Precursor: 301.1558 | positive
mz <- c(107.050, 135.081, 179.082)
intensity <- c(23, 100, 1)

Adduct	[M+H]+
Formula	C17H20N2O3
Fragments	135.081 C9H11O+; 107.050 C7H7O+
Smiles	CCOc1ccc(CNC(=O)c2cn(C)c(C)cc2=O)cc1
Instrument	Bruker timsTOF Pro 2
Collision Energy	20 eV
